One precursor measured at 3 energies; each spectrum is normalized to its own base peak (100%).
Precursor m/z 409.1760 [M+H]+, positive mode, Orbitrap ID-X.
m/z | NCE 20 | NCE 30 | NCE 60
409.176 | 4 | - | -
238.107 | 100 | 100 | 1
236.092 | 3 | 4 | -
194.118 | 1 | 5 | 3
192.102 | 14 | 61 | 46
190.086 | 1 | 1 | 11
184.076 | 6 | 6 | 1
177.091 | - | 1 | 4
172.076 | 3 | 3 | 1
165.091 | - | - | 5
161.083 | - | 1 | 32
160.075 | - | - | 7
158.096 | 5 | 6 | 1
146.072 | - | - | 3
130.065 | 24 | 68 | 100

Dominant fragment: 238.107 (C12H16NO4+) at low energy, 130.065 (C9H8N+) at high energy.
1. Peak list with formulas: 238.107 C12H16NO4+, 192.102 C11H14NO2+, 190.086 C11H12NO2+, 161.083 C10H11NO+, 130.065 C9H8N+
2. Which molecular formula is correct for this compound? C23H24N2O5
3. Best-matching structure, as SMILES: COc1cc2c(cc1OC)CN(C(=O)CCc1c[nH]c3ccccc13)C(C(=O)O)C2
